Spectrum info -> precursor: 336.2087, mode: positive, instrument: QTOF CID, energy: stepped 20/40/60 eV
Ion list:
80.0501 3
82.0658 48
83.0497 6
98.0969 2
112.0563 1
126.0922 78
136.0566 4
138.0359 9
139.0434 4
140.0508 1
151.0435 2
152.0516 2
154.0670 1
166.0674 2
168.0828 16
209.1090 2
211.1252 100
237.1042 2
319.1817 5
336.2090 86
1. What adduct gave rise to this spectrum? [M+H]+
2. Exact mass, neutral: 335.2009
3. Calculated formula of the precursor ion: C18H27FN3O2+
4. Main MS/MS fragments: 211.1252 C11H16FN2O+, 168.0828 C9H11FNO+, 138.0359 C7H5FNO+, 126.0922 C7H12NO+, 82.0658 C5H8N+
5. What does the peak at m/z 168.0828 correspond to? C9H11FNO+
6. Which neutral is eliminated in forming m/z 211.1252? C7H11NO
7. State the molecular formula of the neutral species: C18H26FN3O2
8. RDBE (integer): 7
9. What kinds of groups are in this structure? amide, methoxy, secondary amine, aniline nitrogen, benzene ring, piperidine, piperazine
10. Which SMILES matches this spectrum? COc1cc(F)ccc1N1CCN(C(=O)CC2CCNCC2)CC1
11. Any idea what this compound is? 1-[4-(4-fluoro-2-methoxyphenyl)piperazin-1-yl]-2-(piperidin-4-yl)ethan-1-one
